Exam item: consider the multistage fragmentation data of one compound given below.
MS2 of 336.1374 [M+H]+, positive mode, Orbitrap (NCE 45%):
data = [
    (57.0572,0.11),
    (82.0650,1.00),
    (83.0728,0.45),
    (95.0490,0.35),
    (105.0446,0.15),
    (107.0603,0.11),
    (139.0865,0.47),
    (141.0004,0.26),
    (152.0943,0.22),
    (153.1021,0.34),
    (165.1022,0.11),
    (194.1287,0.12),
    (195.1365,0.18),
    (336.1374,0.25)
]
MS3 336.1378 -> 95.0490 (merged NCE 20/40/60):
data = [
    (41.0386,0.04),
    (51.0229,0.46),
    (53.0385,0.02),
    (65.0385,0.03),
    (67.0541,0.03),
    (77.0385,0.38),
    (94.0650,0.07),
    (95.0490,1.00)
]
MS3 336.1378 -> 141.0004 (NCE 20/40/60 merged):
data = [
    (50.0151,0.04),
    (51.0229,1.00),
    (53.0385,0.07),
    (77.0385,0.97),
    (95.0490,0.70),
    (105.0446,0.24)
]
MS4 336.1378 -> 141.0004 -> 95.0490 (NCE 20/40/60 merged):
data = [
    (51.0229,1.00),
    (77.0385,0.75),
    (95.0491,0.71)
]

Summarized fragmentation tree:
C16H22N3O3S+ -(C10H17N3O)-> C6H5O2S+
formula: C16H21N3O3S
smiles: CC(C)c1nnc(C2CCN(S(=O)(=O)c3ccccc3)CC2)o1
